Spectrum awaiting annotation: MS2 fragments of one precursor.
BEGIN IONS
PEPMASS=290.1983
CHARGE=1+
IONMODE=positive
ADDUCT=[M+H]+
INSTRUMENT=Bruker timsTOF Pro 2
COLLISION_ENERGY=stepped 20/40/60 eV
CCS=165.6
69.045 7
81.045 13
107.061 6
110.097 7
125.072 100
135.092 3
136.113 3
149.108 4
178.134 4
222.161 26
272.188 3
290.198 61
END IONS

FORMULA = C15H23N5O
GROUPS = alcohol; tertiary amine; piperidine; pyrazole
SMILES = n1cccn1CC1CCN(CC(O)Cn2cccn2)CC1
